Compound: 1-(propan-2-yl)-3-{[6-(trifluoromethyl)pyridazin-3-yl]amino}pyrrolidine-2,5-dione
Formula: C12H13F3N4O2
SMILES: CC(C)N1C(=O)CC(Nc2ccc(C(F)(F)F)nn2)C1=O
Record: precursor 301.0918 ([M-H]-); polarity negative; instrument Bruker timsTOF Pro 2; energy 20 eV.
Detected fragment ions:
153.0669 ... 4 [C7H9N2O2-]
162.0284 ... 100 [C5H3F3N3-]
188.0432 ... 6 [C7H5F3N3-]
216.0397 ... 14 [C8H5F3N3O-]
231.0845 ... 5 [C9H10F3N4-]
242.0189 ... 10 [C9H3F3N3O2-]
274.0809 ... 6 [C11H11F3N3O2-]
281.0859 ... 5 [C12H11F2N4O2-]
301.0923 ... 88 [C12H12F3N4O2-]
